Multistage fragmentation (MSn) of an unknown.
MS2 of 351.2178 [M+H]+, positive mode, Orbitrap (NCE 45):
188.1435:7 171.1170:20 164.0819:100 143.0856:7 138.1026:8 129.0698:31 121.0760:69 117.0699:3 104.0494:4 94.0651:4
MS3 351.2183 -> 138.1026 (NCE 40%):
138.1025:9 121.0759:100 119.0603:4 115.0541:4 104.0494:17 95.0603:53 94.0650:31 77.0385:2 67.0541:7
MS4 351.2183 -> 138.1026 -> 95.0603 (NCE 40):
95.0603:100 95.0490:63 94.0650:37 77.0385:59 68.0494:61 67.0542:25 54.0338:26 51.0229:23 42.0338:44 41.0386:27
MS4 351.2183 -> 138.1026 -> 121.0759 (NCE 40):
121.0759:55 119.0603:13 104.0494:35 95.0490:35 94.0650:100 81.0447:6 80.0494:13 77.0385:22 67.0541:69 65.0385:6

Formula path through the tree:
C21H27N4O+ -(C14H15NO)-> C7H12N3+ -(C2H5N)-> C5H7N2+
C21H27N4O+ -(C14H15NO)-> C7H12N3+ -(H3N)-> C7H9N2+
Q: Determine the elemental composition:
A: C21H26N4O
Q: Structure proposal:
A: O=C(NC1CCc2nc[nH]c2C1)NC1C2CCC1Cc1ccccc1C2
Q: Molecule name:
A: 1-(4,5,6,7-tetrahydro-1H-1,3-benzodiazol-5-yl)-3-{tricyclo[8.2.1.0,3,8]trideca-3,5,7-trien-13-yl}urea
